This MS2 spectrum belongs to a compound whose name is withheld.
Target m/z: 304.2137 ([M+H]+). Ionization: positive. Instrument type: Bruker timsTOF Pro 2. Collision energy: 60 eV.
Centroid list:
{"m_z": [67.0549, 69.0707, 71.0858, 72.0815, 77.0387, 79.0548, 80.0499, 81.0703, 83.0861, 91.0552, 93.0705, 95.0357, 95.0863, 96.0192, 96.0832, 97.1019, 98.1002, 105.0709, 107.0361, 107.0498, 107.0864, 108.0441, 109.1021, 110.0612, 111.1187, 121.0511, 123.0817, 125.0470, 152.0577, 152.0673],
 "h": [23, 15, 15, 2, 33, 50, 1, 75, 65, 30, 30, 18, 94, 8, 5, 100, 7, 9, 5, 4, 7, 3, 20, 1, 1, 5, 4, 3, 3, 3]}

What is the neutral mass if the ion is [M+H]+? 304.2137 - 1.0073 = 303.2064 Da.
8 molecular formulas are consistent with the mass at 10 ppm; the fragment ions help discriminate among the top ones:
C16H25N5O +1.7 ppm, 96%
C13H26FN5O2 -2.1 ppm, 78%
C16H33NS2 +3.2 ppm, 65%
C14H30N3O2P -3.8 ppm, 78%
C13H29N5OS -9.4 ppm, 79%
C16H25N5O is favoured by the fragmentation data (+1.7 ppm; RDBE 7).
Annotated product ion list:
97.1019 C7H13+, loss of C9H13N5O
95.0863 C7H11+, loss of C9H15N5O
83.0861 C6H11+, loss of C10H15N5O
81.0703 C6H9+, loss of C10H17N5O
79.0548 C6H7+, loss of C10H19N5O
Possible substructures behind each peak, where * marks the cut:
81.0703 *C1CCC(*)CC1
79.0548 *C1CCC(*)CC1
Our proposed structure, CCC(C)(C)C1CCC(NC(=O)Cn2cnc(C#N)n2)CC1, matches the formula C16H25N5O.
